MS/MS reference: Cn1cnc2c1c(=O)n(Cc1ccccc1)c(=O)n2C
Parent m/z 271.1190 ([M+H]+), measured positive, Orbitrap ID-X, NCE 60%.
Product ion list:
42.0336 6
69.0443 6
83.0599 6
91.0538 100 C7H7+
109.0044 8
110.0708 13
117.0695 8
138.0657 21
